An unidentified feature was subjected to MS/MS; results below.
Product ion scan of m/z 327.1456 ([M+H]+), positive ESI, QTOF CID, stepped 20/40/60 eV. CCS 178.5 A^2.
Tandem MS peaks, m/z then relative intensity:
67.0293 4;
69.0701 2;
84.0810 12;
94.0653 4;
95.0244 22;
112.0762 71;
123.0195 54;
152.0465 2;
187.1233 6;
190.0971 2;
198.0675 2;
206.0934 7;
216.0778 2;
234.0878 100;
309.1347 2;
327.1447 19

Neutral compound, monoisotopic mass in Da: 326.1379
What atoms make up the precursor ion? C17H19N4O3+
Which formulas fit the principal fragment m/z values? 234.0878 C11H12N3O3+, 123.0195 C5H3N2O2+, 112.0762 C6H10NO+, 95.0244 C4H3N2O+, 84.0810 C5H10N+
Annotation, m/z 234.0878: C11H12N3O3+
Which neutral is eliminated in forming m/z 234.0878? C6H7N
Signature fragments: 84.0810 = tetrahydropyridinium (piperidine type)
Which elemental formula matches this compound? C17H18N4O3
Unsaturation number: 11
Anyone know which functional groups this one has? amide; benzene ring; piperidine
Structure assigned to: 1-(6-oxo-1,6-dihydropyridazine-3-carbonyl)-N-phenylpiperidine-3-carboxamide
Report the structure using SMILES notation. O=C(Nc1ccccc1)C1CCCN(C(=O)c2ccc(=O)[nH]n2)C1
